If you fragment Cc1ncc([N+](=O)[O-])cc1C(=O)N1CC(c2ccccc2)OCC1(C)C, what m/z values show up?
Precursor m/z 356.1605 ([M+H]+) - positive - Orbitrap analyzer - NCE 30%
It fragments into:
56.0494: 0.021 C3H6N+
73.0646: 0.020 C4H9O+
105.0333: 0.030 C7H5O+
116.0493: 0.046 C8H6N+
120.0806: 0.136 C8H10N+
121.0647: 0.050 C8H9O+
124.0631: 0.055 C6H8N2O+
146.0602: 0.024 C9H8NO+
165.0294: 0.764 C7H5N2O3+
167.0451: 0.468 C7H7N2O3+
172.1124: 0.023 C12H14N+
188.1070: 0.115 C12H14NO+
190.1225: 1.000 C12H16NO+
192.1382: 0.111 C12H18NO+
284.1031: 0.085 C15H14N3O3+
356.1595: 0.035 C19H22N3O4+
